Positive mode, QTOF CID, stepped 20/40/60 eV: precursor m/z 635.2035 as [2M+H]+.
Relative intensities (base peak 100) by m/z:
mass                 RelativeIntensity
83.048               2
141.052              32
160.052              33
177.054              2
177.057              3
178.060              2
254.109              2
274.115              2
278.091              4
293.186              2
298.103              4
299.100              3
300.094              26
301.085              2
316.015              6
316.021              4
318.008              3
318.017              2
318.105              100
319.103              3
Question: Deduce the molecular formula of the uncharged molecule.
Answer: C16H13F2N3O2
Question: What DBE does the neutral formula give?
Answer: 11
Question: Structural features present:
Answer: carboxylic acid, aniline nitrogen, benzene ring, pyrazole
Question: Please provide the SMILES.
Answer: O=C(O)c1n[nH]c2ccc(NCc3ccc(C(F)F)cc3)cc12
Question: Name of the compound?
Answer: 5-({[4-(difluoromethyl)phenyl]methyl}amino)-1H-indazole-3-carboxylic acid
